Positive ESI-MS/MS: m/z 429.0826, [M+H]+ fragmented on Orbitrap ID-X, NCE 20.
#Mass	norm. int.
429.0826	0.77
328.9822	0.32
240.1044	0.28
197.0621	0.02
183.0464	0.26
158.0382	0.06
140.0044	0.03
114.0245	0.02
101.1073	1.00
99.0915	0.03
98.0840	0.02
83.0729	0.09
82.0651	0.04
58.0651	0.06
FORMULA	C17H21ClN4O3S2
FRAGMENTS	328.9822 C12H10ClN2O3S2+; 101.1073 C5H13N2+; 83.0729 C5H9N+
GROUPS	amide; tertiary amine; sulfonamide; benzene ring; piperazine; thiazole; aryl chloride
SMILES	c1(S(=O)(=O)Nc2nc(CC(=O)N3CCN(C)CC3)cs2)cccc(Cl)c1C
